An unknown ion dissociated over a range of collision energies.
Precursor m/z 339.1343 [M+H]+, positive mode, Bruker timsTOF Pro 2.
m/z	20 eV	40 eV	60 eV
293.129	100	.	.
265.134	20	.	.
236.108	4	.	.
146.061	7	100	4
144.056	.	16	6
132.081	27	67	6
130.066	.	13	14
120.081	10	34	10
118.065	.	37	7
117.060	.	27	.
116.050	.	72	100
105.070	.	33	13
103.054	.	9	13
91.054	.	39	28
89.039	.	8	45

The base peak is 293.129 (C18H17N2O2+) when the collision energy is low and 116.050 (C8H6N+) when it is high.
Q: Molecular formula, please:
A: C19H18N2O4
Q: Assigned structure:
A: c1ccccc1CC(NC(=O)COc1ccc(CC#N)cc1)C(=O)O
